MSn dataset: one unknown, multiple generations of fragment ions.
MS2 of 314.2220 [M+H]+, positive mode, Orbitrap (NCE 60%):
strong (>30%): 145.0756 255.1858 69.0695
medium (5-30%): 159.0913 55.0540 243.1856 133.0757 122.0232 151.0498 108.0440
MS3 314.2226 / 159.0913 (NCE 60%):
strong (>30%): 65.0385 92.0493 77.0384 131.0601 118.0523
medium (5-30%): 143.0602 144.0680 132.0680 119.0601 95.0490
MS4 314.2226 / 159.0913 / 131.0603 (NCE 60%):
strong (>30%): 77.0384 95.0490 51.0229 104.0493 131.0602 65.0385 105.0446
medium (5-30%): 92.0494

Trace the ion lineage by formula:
C19H28N3O+, minus C9H17NO gives C10H11N2+, minus C2H4 gives C8H7N2+
formula	C19H27N3O
smiles	CC(=O)NCCc1nc2ccccc2n1CCC1CCCCC1
